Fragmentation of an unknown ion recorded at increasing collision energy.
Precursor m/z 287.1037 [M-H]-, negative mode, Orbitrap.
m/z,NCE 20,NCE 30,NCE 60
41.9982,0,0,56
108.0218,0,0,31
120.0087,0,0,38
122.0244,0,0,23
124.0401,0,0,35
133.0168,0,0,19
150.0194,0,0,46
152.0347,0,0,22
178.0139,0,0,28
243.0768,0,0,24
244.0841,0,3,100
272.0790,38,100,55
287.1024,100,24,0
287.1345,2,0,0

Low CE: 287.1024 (C15H15N2O4-) most intense. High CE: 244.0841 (C13H12N2O3-) most intense.
Question: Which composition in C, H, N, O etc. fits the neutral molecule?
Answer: C15H16N2O4
Question: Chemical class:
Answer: Organoheterocyclic compounds > Benzodiazepines > 1,4-benzodiazepines
Question: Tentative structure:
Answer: CC=C1CC2C(=O)Nc3cc(O)c(OC)cc3C(=O)N2C1
Question: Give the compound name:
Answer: Oxotomaymycin
Question: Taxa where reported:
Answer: Streptomyces achromogenes
